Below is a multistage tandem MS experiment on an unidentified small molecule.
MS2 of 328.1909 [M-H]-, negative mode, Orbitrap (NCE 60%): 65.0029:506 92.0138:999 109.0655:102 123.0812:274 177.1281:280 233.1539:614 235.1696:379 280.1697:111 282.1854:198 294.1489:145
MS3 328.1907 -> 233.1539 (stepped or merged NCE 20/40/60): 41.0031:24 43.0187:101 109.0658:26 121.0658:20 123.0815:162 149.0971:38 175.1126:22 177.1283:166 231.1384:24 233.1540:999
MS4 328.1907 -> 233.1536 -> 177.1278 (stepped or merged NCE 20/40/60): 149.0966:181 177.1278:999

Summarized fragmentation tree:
C20H26NO3- -(C5H5NO)-> C15H21O2- -(C3H4O)-> C12H17O-
{"formula": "C20H27NO3", "smiles": "C1(O)CCC2C3CCC45OC4C(O)=C(C#N)CC5(C)C3CCC12C", "name": "Trilostane"}
